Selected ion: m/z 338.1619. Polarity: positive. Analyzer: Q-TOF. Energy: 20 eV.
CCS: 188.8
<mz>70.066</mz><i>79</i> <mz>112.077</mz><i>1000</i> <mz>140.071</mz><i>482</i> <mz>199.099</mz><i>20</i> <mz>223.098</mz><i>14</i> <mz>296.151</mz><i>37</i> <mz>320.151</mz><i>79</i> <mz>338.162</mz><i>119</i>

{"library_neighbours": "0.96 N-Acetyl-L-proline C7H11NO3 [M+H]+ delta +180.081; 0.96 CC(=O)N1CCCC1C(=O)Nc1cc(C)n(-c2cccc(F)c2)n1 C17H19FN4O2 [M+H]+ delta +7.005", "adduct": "[M+H]+", "formula": "C18H19N5O2", "fragments": "320.151 C18H18N5O+; 296.151 C16H18N5O+; 140.071 C7H10NO2+; 112.077 C6H10NO+; 70.066 C4H8N+", "smiles": "N#Cc1cccc(-n2nc(NC(=O)C3CCCN3C(C)=O)cc2C)c1"}
